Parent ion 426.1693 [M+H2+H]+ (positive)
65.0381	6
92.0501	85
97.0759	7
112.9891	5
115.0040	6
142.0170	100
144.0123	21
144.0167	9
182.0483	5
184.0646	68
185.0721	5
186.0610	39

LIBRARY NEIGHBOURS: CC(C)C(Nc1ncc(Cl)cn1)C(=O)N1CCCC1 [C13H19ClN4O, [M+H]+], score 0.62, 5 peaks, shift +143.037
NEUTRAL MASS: 423.1462
FORMULA: C22H22ClN5O2
GROUPS: amide; benzene ring; pyridine; pyrrolidine; pyrimidine; aryl chloride
SMILES: O=C(NCc1ccc(OCc2cccnc2)cc1)c1nc(N2CCCC2)ncc1Cl
INSTRUMENT: Bruker timsTOF Pro 2
COLLISION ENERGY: 60 eV
CCS: 189.6
